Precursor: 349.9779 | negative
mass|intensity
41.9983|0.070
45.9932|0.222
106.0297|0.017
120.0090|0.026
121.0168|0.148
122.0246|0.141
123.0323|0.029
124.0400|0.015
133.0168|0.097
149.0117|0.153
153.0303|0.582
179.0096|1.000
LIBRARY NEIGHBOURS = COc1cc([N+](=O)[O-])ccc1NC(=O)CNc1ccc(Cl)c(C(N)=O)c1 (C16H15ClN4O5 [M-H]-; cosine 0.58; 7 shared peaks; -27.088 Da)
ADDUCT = [M-H]-
NEUTRAL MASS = 350.9855
FORMULA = C13H10BrN3O4
PRECURSOR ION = C13H9BrN3O4-
FRAGMENTS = 179.0096 C7H3N2O4-, 153.0303 C6H5N2O3-, 149.0117 C7H3NO3-, 121.0168 C6H3NO2-, 45.9932 NO2-
SMILES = O=C(Nc1ccc([N+](=O)[O-])cc1O)Nc1ccccc1Br
INSTRUMENT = Orbitrap ID-X, MSn scans merged into one pseudo-MS2
COLLISION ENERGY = merged NCE 15/20/40/60
